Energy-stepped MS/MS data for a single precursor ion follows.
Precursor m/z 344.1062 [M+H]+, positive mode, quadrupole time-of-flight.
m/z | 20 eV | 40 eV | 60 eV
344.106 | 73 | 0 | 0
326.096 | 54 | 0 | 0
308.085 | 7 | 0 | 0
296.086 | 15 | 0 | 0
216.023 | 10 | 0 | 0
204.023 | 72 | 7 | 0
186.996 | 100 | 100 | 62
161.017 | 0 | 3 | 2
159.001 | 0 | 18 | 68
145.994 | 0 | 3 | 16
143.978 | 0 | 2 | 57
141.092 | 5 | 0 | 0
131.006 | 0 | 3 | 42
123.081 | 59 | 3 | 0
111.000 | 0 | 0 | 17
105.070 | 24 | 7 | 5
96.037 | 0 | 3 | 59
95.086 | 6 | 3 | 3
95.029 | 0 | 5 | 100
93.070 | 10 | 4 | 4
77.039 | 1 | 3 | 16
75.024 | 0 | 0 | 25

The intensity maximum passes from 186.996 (C8H5ClFO2+) at low energy to 95.029 (C6H4F+) at high energy.
formula: C16H19ClFNO4
smiles: COc1cc(Cl)c(F)c(C(=O)NC2CC(O)C23CCOCC3)c1
